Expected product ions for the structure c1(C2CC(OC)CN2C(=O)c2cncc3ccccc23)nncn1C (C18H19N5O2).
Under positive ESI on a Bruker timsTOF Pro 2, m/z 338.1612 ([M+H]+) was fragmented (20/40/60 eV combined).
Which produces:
strong (>30%): 156.0450 [C10H6NO+] 128.0499 [C9H6N+] 338.1615 [C18H20N5O2+]
medium (5-30%): 255.1134 [C15H15N2O2+] 239.0922
CCS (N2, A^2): 181.2
